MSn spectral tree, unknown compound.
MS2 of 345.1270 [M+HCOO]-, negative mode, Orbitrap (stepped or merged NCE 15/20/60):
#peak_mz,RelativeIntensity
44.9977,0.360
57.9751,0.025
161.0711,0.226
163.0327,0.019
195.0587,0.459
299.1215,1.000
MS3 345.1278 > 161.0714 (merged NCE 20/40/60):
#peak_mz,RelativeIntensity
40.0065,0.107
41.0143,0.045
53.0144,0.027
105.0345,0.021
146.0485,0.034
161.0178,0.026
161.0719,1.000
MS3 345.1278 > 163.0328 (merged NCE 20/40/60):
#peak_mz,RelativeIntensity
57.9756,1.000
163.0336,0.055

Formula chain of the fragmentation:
C18H21N2O3S- -(C10H14O3)-> C8H7N2S-
formula: C17H20N2OS
name: Thiourea, 1-(2-methoxybenzyl)-3-phenethyl-
smiles: COc1ccccc1CNC(=S)NCCc1ccccc1
